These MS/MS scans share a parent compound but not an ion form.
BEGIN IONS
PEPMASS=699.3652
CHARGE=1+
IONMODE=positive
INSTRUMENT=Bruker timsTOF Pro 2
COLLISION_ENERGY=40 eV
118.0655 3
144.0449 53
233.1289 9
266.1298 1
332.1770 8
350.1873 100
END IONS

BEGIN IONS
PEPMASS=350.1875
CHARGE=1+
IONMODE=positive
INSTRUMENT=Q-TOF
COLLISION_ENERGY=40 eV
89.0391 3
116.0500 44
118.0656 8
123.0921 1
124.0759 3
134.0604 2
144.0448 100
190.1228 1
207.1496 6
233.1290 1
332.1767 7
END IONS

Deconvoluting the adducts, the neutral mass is 349.1790 from 699.3652 as [2M+H]+, 349.1802 from 350.1875 as [M+H]+.
Which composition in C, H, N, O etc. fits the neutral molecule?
C21H23N3O2
Note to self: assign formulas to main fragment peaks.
from the [2M+H]+ precursor, 350.1873 C21H24N3O2+, 332.1770 C21H22N3O+, 233.1289 C13H17N2O2+, 144.0449 C9H6NO+, 118.0655 C8H8N+
Any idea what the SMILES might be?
O=C(Nc1ccc(C)c(NC(=O)C(C)(C)C)c1)c1cccc2cc[nH]c12
